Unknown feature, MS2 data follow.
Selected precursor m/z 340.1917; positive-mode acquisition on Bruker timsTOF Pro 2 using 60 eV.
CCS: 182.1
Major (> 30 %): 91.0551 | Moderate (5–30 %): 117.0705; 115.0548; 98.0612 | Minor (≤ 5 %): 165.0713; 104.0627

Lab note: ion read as [M+H]+, so M = 340.1917 - 1.0073 = 339.1844 Da.
Exam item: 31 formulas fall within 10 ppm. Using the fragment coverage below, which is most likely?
C18H26FNO4 -0.5 ppm, 100%
C21H25NO3 +2.9 ppm, 100%
C14H22FN7O2 +7.4 ppm, 100%
C16H23F2N5O -7.8 ppm, 100%
Candidate C21H25NO3 preferred (+2.9 ppm, RDBE 10); candidates such as C18H26FNO4 achieve the same coverage only with more heteroatom kinds.
Explained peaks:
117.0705 C9H9+, loss of C12H17NO3
115.0548 C9H7+, loss of C12H19NO3
98.0612 C5H8NO+, loss of C16H18O2
91.0551 C7H7+, loss of C14H19NO3; benzyl/tropylium
Correct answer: O=C(NCC(Cc1ccccc1)c1ccccc1)C1(O)CCOCC1 with formula C21H25NO3
A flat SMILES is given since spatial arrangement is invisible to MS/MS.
